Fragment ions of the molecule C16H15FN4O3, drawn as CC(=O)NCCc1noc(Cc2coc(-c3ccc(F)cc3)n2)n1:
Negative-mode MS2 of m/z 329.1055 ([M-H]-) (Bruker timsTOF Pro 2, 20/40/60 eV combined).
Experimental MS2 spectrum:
#1 (217.042, 1.00)
#2 (258.068, 0.42) (C13H9FN3O2-)
#3 (243.045, 0.27)
#4 (162.036, 0.24) (C9H5FNO-)
#5 (329.104, 0.12) (C16H14FN4O3-)
#6 (148.044, 0.11)
#7 (111.056, 0.05) (C5H7N2O-)
#8 (135.025, 0.05)
#9 (270.069, 0.04) (C14H9FN3O2-)
#10 (92.025, 0.03) (C4H2N3-)
#11 (120.026, 0.03)
#12 (190.031, 0.02)
#13 (287.098, 0.02) (C14H12FN4O2-)
Ion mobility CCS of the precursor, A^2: 181.2
